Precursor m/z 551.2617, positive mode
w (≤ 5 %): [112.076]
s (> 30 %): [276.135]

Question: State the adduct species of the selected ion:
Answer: [2M+H]+
Question: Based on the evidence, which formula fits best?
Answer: C14H17N3O3
Question: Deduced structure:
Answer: C1(C)(c2nc(-c3cc(C)oc3C)no2)CCC(=O)NC1
Question: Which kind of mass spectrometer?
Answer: Bruker timsTOF Pro 2
Question: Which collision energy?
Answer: 20 eV
Question: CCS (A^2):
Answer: 222.4
